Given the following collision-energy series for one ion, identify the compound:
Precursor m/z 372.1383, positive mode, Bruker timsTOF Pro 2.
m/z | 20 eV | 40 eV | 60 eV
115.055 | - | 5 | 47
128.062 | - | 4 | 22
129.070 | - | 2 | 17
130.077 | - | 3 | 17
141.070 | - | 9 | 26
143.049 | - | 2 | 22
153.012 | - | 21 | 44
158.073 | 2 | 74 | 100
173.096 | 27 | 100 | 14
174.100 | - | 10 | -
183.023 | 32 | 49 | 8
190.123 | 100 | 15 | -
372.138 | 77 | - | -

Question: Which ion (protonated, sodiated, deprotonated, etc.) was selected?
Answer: [M+H]+
Question: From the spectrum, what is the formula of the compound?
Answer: C19H21N3O3S
Question: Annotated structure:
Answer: COc1ccc2c(c1)C1(CC1)CN(C(=O)Nc1nc3c(s1)COCC3)C2
